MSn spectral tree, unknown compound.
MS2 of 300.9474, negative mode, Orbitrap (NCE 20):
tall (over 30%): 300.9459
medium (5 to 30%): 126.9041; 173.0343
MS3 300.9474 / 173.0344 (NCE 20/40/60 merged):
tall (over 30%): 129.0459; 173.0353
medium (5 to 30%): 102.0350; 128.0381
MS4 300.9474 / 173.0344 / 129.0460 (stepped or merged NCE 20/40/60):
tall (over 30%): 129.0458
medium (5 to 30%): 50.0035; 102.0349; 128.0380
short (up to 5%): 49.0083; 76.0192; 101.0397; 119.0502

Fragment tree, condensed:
C9H6IN2O2-, minus HI gives C9H5N2O2-, minus CO2 gives C8H5N2-
What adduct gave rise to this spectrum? [M-H]-. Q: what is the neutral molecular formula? C9H7IN2O2. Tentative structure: COC(=O)c1cc2[nH]ncc2cc1I.
